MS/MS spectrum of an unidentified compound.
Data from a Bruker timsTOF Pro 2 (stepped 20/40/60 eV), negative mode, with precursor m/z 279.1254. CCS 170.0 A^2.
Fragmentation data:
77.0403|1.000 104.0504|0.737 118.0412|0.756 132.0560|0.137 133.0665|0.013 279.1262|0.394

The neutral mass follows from [M-H]- as 279.1254 + 1.0073 = 280.1327 Da.
My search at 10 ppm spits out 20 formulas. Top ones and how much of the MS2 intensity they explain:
C16H16N4O +0.9 ppm, 100%
C13H17FN4O2 -3.1 ppm, 100%
C14H21N2O2P -5.0 ppm, 95%
C15H21ClN2O -5.6 ppm, 95%
C9H13FN10 +6.5 ppm, 100%
C16H16N4O and C9H13FN10 explain the fragments about equally well. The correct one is C16H16N4O (+0.9 ppm, RDBE 11).
Working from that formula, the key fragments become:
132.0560 C7H6N3-, loss of C9H9NO
118.0412 C6H4N3-, loss of C10H11NO
104.0504 C7H6N-, loss of C9H9N3O
77.0403 C6H5-, loss of C10H10N4O
Solution: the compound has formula C16H16N4O and SMILES Cc1ccc(CNC(=O)Cn2nnc3ccccc32)cc1.
